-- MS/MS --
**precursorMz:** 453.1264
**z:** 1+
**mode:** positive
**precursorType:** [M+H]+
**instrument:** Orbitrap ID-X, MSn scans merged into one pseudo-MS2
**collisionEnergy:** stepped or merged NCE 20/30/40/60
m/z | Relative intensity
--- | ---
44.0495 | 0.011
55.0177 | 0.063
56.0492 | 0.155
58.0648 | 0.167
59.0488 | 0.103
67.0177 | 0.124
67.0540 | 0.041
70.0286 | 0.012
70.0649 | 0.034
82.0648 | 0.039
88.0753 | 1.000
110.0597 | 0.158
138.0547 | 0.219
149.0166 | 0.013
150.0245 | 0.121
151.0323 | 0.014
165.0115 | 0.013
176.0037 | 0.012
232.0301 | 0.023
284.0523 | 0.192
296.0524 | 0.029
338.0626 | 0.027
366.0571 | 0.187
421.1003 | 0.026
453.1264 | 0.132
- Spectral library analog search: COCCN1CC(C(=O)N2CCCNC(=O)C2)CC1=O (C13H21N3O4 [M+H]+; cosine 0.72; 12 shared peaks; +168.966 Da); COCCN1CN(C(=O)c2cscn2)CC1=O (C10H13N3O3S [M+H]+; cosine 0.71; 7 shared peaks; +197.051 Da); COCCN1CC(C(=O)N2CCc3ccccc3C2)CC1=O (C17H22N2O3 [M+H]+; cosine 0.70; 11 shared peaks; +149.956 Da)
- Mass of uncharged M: 452.1188
- Which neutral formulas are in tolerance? C19H24N4O5S2 (+0.7 ppm), C25H14F2N6O (-1.3 ppm), C10H22ClF5N6O6 (-4.0 ppm); 166 CHNOPSFCl formulas within 5 ppm
- Empirical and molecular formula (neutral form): C19H24N4O5S2
- Proposed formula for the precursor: C19H25N4O5S2+
- Annotate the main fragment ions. 284.0523 C11H14N3O2S2+; 138.0547 C7H8NO2+; 88.0753 C4H10NO+
- Enter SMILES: COCCN1CC(C(=O)Nc2nc3ccc(S(=O)(=O)N4CCCC4)cc3s2)CC1=O
